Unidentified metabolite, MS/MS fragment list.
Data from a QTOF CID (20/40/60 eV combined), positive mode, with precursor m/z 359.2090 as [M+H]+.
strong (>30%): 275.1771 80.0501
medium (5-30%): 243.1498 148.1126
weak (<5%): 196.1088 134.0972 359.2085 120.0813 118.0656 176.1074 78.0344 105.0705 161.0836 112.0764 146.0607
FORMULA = C19H26N4O3
SMILES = CCN(C(=O)CN1CC(OC)CC1c1nc(C)no1)c1ccccc1C
